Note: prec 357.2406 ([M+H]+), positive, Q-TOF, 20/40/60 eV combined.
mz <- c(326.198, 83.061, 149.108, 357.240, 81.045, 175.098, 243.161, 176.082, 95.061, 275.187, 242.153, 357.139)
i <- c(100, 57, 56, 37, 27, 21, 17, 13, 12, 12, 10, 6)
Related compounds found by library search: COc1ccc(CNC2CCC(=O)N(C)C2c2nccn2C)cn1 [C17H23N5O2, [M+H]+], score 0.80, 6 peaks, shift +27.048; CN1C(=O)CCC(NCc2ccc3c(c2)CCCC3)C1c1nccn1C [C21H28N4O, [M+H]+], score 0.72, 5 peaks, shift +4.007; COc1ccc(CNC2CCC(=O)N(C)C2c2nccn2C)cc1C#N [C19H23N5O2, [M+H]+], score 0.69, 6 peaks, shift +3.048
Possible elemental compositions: C21H31F3O (+1.7 ppm), C17H33N4O2P (-2.2 ppm), C19H28N6O (+2.4 ppm), C13H30F2N6O3 (-4.0 ppm), C23H32O3 (-5.1 ppm); 26 CHNOPSFCl formulas within 10 ppm
Which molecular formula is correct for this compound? C19H28N6O
Major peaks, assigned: 326.198 C18H24N5O+, 175.098 C9H11N4+, 149.108 C9H13N2+, 83.061 C4H7N2+, 81.045 C4H5N2+
Precursor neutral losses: CH5N (methylamine) to 326.198
Annotated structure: CN1C(=O)CCC(NCc2ccnn2C2CCCC2)C1c1nccn1C
Best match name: (5R,6R)-5-{[(1-cyclopentyl-1H-pyrazol-5-yl)methyl]amino}-1-methyl-6-(1-methyl-1H-imidazol-2-yl)piperidin-2-one
